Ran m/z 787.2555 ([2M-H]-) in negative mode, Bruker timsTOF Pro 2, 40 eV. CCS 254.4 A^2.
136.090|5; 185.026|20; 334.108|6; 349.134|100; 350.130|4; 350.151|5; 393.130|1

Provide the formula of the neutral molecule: C17H22N4O5S. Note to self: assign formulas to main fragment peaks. 349.134 C16H21N4O3S-; 136.090 C7H10N3-. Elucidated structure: COc1ccc(S(=O)(=O)N2CCCC(c3nncn3C)C2)cc1CC(=O)O.
